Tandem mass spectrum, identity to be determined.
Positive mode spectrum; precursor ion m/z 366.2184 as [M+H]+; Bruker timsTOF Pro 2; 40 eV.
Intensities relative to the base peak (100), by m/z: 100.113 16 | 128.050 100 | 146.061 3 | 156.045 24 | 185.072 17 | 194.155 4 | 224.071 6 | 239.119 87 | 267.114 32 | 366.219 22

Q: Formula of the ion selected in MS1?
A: C22H28N3O2+
Q: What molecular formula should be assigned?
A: C22H27N3O2
Q: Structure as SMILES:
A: O=C(c1nccc2ccccc12)N1CCC(C(=O)N2CCCCCC2)CC1
